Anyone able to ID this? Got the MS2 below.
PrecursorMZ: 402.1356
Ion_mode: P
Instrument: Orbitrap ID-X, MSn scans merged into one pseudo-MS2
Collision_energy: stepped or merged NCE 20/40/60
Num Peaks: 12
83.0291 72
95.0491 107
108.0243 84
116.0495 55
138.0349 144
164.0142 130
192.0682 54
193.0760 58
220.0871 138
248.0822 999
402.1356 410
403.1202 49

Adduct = [M+H]+
Neutral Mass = 401.1288
Precursor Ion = C22H17FN5O2+
Fragments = 248.0822 C15H10N3O+, 220.0871 C14H10N3+, 164.0142 C8H3FNO2+, 138.0349 C7H5FNO+, 108.0243 C6H3FN+
Formula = C22H16FN5O2
Rdbe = 17
Groups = amide; benzene ring; pyridine; pyrazole; aryl fluoride
Smiles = Fc1ccc(NC(=O)c2cn(-c3ccccc3)nc2-c2ccncc2)cc1C(N)=O
